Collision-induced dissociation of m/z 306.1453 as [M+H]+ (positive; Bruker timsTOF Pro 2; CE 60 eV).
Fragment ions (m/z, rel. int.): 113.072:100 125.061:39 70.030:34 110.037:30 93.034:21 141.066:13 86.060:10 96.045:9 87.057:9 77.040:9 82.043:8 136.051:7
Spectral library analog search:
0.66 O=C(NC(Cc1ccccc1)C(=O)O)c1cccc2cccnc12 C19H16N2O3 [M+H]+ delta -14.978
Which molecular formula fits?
C15H19N3O4
Precursor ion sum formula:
C15H20N3O4+
How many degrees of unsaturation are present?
8
Functional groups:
methoxy; urea; benzene ring
Structure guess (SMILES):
COc1cccc(OCCNC(=O)Nc2c(C)noc2C)c1
